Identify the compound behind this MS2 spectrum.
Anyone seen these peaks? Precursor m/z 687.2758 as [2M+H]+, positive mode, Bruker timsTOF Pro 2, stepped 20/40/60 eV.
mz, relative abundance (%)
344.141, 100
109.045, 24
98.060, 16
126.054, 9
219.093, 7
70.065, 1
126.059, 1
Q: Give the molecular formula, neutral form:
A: C18H18FN3O3
Q: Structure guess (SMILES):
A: O=C(CN1CCCC1=O)Nc1ccc(=O)n(Cc2cccc(F)c2)c1
